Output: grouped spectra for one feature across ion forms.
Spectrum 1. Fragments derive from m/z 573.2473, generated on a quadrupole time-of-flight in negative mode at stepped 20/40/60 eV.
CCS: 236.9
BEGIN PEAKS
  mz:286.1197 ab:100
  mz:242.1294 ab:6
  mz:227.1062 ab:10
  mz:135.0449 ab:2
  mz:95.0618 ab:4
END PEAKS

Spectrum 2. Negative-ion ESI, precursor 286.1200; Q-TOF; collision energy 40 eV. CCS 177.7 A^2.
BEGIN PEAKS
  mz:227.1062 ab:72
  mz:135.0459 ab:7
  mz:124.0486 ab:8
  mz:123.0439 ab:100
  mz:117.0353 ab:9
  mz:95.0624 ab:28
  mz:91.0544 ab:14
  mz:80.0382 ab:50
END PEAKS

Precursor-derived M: 287.1273 from 573.2473 as [2M-H]-, 287.1273 from 286.1200 as [M-H]-.
Deduce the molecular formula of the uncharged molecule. C15H17N3O3
Which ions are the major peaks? from the [2M-H]- precursor, 286.1197 C15H16N3O3-, 242.1294 C14H16N3O-, 95.0618 C5H7N2-
Inferred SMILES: Cc1cc(C(=O)NCCc2ccc(C(=O)O)cc2)n(C)n1
